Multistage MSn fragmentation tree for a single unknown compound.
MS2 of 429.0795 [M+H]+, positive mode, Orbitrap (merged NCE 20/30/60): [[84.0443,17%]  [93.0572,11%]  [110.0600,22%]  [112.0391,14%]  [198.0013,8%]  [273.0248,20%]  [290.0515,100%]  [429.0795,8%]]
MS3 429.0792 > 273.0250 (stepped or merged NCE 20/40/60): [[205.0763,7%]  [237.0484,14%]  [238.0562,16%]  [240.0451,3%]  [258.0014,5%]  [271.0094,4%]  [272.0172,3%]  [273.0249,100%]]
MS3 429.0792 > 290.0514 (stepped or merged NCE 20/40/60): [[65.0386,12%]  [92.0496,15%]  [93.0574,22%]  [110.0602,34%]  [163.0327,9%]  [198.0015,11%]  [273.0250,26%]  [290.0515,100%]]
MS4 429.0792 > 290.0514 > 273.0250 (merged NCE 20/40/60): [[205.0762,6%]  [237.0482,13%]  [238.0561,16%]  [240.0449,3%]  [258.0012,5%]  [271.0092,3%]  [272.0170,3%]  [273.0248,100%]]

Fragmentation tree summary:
C20H18ClN4O3S+ -(C6H8N2O3)-> C14H10ClN2S+
C20H18ClN4O3S+ -(C6H5NO3)-> C14H13ClN3S+ -(H3N)-> C14H10ClN2S+
formula: C20H17ClN4O3S
smiles: Cc1c(Cl)ccc2sc(N(Cc3ccccn3)C(=O)CN3C(=O)CCC3=O)nc12
